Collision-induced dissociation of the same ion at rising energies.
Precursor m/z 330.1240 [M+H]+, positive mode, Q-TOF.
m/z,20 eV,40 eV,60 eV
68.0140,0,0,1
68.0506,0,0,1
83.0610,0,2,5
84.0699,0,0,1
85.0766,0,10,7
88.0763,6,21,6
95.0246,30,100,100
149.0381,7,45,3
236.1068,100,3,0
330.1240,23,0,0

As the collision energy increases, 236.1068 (C8H18N3O3S+) gives way to 95.0246 (C4H3N2O+) as the dominant ion.
fragments: 236.1068 C8H18N3O3S+, 149.0381 C4H9N2O2S+, 95.0246 C4H3N2O+, 88.0763 C4H10NO+
formula: C12H19N5O4S
name: 4-{[4-(1H-pyrazole-4-carbonyl)piperazin-1-yl]sulfonyl}morpholine
smiles: O=S(=O)(N1CCOCC1)N1CCN(C(=O)c2cn[nH]c2)CC1
